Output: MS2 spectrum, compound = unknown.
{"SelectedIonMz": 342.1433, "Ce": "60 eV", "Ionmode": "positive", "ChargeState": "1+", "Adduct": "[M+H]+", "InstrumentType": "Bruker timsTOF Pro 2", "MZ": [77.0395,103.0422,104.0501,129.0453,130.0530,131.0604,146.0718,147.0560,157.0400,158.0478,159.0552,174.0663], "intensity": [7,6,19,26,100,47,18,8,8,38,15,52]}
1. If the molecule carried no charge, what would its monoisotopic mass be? 341.1351
2. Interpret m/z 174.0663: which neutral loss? C7H11F3O
3. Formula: C16H18F3N3O2
4. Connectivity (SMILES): O=C(NC1CCC(C(F)(F)F)CC1)c1ccc2[nH]c(CO)nc2c1
5. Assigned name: 2-(hydroxymethyl)-N-[4-(trifluoromethyl)cyclohexyl]-1H-1,3-benzodiazole-5-carboxamide
